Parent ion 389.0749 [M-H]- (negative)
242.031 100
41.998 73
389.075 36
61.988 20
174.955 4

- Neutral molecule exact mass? 390.0820
- Formulas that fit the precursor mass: C10H20Cl2N6O6 (+0.1 ppm), C13H15FN4O9 (-0.3 ppm), C17H18N4O3S2 (+0.4 ppm), C16H23ClN2O3S2 (-4.3 ppm); 97 CHNOPSFCl formulas within 5 ppm
- Candidate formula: C17H18N4O3S2
- Deduce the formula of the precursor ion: C17H17N4O3S2-
- Main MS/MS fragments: 242.031 C10H12NO2S2-
- Ring/double-bond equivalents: 11
- Groups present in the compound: sulfonamide; pyridine; thiophene
- Elucidated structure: O=S(=O)(NC1(c2nc(-c3cccnc3)no2)CCCCC1)c1cccs1
- MS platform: Orbitrap ID-X
- Energy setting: NCE 20%
